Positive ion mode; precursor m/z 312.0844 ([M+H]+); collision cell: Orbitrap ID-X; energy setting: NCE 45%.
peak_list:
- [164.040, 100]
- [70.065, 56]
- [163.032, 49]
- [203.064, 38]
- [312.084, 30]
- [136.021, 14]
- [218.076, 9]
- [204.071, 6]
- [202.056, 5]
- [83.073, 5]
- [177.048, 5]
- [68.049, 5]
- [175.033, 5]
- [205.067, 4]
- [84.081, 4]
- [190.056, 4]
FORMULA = C13H17N3O2S2
DIAGNOSTIC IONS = 70.065 = pyrrolinium (proline/pyrrolidine immonium)
SMILES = CN(C1CCN(c2nc3ccccc3s2)C1)S(C)(=O)=O
